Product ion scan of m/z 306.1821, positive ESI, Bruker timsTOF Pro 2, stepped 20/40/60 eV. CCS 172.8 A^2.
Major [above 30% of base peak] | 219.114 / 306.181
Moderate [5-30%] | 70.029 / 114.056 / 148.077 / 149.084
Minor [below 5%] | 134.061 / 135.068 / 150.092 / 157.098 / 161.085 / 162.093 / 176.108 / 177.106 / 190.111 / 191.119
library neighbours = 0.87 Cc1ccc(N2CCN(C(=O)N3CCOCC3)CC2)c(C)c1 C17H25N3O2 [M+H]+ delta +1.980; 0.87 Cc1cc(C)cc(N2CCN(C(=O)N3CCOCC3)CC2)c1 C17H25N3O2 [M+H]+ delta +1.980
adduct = [M+H]+
formula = C16H23N3O3
fragments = 219.114 C12H15N2O2+; 176.108 C11H14NO+; 150.092 C9H12NO+; 149.084 C9H11NO+; 148.077 C9H10NO+; 114.056 C5H8NO2+; 70.029 C3H4NO+
smiles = C1COCCN1C(=O)N1CCN(c2cccc(OC)c2)CC1
